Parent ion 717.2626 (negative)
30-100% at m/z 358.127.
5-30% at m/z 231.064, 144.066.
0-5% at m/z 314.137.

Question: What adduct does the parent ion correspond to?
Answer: [2M-H]-
Question: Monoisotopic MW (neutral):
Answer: 359.1344
Question: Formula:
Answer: C17H20F3NO4
Question: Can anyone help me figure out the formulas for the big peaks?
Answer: 358.127 C17H19F3NO4-, 144.066 C6H10NO3-
Question: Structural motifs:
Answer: carboxylic acid, amide, benzene ring, morpholine, trifluoromethyl
Question: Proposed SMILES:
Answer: CC(CC(=O)N1CCOC(CC(=O)O)C1)c1ccc(C(F)(F)F)cc1
Question: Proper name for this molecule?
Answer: 2-(4-{3-[4-(trifluoromethyl)phenyl]butanoyl}morpholin-2-yl)acetic acid
Question: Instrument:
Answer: Bruker timsTOF Pro 2
Question: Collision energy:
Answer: 40 eV
Question: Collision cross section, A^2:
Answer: 253.7
